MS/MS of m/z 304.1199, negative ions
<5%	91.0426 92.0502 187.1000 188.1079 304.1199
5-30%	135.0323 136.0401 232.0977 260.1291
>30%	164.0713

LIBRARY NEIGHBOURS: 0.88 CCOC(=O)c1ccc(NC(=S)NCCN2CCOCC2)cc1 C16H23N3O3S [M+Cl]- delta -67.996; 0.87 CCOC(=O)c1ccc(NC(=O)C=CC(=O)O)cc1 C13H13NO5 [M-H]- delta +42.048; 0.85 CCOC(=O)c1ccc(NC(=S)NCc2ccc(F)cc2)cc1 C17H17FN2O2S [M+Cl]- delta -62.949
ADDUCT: [M-H]-
FORMULA: C16H19NO5
PRECURSOR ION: C16H18NO5-
SMILES: CCOC(=O)c1ccc(NC(=O)C2CCC(C(=O)O)C2)cc1
INSTRUMENT: Orbitrap ID-X
COLLISION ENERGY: 45% (normalized)
